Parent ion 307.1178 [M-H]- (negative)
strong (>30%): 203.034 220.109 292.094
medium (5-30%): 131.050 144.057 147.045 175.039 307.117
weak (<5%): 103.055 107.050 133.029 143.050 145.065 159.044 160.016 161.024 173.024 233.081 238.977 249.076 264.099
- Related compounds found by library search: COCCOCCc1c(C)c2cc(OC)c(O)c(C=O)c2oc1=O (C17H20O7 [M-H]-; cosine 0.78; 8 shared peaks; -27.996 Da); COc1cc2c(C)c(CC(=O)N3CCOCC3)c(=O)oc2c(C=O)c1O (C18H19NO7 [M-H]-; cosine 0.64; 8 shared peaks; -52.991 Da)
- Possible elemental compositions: C10H21FN6S2 (-0.8 ppm), C16H20O6 (-3.0 ppm), C12H16F4N4O (-3.1 ppm); 16 CHNOPSFCl formulas within 5 ppm
- Neutral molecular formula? C16H20O6
- Give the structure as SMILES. COCCOCCc1c(C)c2cc(OC)c(O)cc2oc1=O
- MS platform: Orbitrap ID-X, MSn scans merged into one pseudo-MS2
- CE: stepped or merged NCE 20/30/40/60
